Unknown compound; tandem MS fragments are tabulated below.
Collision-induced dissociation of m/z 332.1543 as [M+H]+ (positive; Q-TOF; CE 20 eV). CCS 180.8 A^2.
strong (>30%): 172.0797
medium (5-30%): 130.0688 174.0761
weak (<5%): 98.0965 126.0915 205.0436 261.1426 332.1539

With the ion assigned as [M+H]+, the free molecule has mass 332.1543 - 1.0073 = 331.1470.
formula_candidates=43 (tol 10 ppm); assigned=C16H21N5OS; error=+1.0 ppm; rdbe=9
Top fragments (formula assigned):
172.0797 C8H14NOS+, loss of C8H8N4
130.0688 C6H12NS+, loss of C10H10N4O
126.0915 C7H12NO+, loss of C9H10N4S
98.0965 C6H12N+, loss of C10H10N4OS
Bond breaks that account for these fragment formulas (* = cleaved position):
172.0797 *SCC(=O)N1CCCCCC1
126.0915 *C(=O)N1CCCCCC1
98.0965 *N1CCCCCC1
Assigned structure Cc1cccc(-n2nnnc2SCC(=O)N2CCCCCC2)c1; molecular formula C16H21N5OS.
